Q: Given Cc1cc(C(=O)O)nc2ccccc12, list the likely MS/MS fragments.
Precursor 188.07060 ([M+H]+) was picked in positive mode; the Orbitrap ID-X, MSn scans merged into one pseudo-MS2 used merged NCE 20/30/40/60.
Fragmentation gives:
188.07043|39;
160.07554|100;
142.06509|34;
140.04945|16;
116.04939|18;
115.05415|49;
113.03852|5;
89.03848|13;
65.03849|5;
63.02284|6
